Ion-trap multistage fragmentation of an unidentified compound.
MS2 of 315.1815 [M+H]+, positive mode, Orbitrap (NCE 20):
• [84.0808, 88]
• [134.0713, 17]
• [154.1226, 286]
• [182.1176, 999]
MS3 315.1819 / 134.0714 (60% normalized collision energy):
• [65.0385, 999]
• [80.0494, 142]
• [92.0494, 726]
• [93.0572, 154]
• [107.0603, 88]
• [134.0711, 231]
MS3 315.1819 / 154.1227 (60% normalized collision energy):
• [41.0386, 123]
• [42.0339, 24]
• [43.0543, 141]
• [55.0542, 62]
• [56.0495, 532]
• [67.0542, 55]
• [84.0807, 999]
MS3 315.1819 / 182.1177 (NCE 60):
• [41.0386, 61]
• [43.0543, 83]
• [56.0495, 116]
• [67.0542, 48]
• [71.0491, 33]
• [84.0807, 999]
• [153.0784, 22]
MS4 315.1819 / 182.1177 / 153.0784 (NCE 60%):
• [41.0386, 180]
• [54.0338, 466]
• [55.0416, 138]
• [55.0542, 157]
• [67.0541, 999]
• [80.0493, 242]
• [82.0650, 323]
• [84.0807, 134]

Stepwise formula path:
C17H23N4O2+, minus C10H15NO2 gives C7H8N3+
C17H23N4O2+, minus C8H7N3O gives C9H16NO+
C17H23N4O2+, minus C7H7N3 gives C10H16NO2+, minus C2H5 gives C8H11NO2+
formula: C17H22N4O2
smiles: CCCC(=O)N1CCCCC1C(=O)Nc1nc2ccccc2[nH]1
